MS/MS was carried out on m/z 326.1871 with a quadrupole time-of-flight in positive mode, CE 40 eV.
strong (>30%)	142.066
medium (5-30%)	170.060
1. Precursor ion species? [M+H]+
2. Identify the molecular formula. C19H23N3O2
3. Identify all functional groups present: amide; benzene ring; pyridine; piperidine
4. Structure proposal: CNC(=O)CC1CCN(C(=O)Cc2cccc3cccnc23)CC1
